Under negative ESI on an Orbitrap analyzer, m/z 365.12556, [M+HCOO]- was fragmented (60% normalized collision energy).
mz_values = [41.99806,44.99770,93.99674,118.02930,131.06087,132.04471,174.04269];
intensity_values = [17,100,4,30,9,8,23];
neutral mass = 320.1273
precursor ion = C19H17N4O4-
fragments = 174.04269 C9H6N2O2-; 118.02930 C7H4NO-; 41.99806 CNO-
diagnostic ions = 41.99806 = cyanate
formula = C18H16N4O2
rdbe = 13
groups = amide; benzene ring; imidazole
smiles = Cn1c(CNC(=O)Cc2noc3ccccc23)nc2ccccc21
